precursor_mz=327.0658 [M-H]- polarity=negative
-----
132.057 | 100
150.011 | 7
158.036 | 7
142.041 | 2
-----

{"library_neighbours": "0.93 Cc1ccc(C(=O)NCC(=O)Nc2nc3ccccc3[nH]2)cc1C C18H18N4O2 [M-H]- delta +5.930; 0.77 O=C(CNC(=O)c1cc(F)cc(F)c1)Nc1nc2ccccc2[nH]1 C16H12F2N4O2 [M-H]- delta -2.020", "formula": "C16H13ClN4O2", "fragments": "158.036 C8H4N3O-; 150.011 C8H5ClN-; 132.057 C7H6N3-", "name": "N-(1H-1,3-benzodiazol-2-yl)-2-[(3-chlorophenyl)formamido]acetamide", "smiles": "c1cccc2nc(NC(=O)CNC(=O)c3cccc(Cl)c3)[nH]c12", "instrument": "Bruker timsTOF Pro 2", "collision_energy": "60 eV", "ccs": "180.0"}
